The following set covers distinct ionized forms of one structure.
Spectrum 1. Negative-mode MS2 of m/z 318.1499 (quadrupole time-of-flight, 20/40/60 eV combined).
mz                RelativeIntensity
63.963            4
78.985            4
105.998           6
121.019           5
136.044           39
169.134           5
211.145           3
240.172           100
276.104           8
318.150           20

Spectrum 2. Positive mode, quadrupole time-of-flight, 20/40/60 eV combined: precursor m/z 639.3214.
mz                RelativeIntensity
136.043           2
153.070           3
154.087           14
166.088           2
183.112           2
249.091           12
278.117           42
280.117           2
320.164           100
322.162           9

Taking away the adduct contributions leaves 319.1572 from 318.1499 as [M-H]-; 319.1571 from 639.3214 as [2M+H]+.
formula: C13H25N3O4S
fragments: from the [2M+H]+ precursor, 320.164 C13H26N3O4S+; 278.117 C10H20N3O4S+; 154.087 C8H12NO2+
smiles: CC(C)N(CCCNC(=O)C1CCC(=O)NC1)S(C)(=O)=O
